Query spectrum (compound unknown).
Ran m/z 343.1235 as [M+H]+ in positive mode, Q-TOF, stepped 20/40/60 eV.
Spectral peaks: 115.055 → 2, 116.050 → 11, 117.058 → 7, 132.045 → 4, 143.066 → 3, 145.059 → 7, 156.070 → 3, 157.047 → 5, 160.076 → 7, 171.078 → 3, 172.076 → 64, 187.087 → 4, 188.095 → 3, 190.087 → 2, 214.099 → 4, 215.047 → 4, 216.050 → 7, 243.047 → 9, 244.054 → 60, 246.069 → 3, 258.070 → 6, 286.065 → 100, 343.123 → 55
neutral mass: 342.1150
formula: C17H18N4O2S
groups: amide, methoxy, thioether, benzene ring, pyridine
smiles: COc1ccc2c(C)cc3nnc(SCC(=O)NC4CC4)n3c2c1
name: N-cyclopropyl-2-({8-methoxy-5-methyl-[1,2,4]triazolo[4,3-a]quinolin-1-yl}sulfanyl)acetamide
